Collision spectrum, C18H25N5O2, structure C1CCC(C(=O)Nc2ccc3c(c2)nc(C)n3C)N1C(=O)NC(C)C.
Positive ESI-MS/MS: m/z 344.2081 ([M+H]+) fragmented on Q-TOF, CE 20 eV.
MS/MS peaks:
70.0652:99 = C4H8N+,155.1187:122 = C8H15N2O+,162.1033:693 = C9H12N3+,183.1132:60 = C9H15N2O2+,259.1557:999 = C14H19N4O+,285.1342:36 = C15H17N4O2+,344.2085:318 = C18H26N5O2+
